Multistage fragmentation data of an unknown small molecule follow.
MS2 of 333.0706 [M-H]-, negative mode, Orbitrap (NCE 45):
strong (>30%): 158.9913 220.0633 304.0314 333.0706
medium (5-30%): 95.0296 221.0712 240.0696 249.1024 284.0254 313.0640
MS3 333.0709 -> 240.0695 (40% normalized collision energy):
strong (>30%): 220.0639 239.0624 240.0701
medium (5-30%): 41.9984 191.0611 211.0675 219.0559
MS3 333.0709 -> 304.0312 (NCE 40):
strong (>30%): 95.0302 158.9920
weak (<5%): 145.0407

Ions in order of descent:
C16H14FN2O3S- -(C2H5)-> C14H9FN2O3S-
Q: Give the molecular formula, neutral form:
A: C16H15FN2O3S
Q: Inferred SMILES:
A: CCN1C(=O)Cc2cc(NS(=O)(=O)c3ccccc3F)ccc21
